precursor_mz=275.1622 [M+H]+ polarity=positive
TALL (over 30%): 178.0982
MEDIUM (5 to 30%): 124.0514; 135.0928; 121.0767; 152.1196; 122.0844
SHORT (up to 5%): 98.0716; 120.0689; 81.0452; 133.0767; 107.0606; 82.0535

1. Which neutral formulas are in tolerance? C10H19FN6O2 (-1.6 ppm), C13H18N6O (+2.6 ppm), C11H23N4O2P (-3.4 ppm), C15H24F2S (-6.4 ppm); 15 CHNOPSFCl formulas within 10 ppm
2. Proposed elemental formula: C13H18N6O
3. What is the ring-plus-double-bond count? 8
4. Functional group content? urea, imidazole, pyrazole
5. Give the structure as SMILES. Cn1nccc1NC(=O)NCC1CCn2ccnc2C1
6. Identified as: 1-({5H,6H,7H,8H-imidazo[1,2-a]pyridin-7-yl}methyl)-3-(1-methyl-1H-pyrazol-5-yl)urea
7. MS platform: Bruker timsTOF Pro 2
8. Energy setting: 40 eV
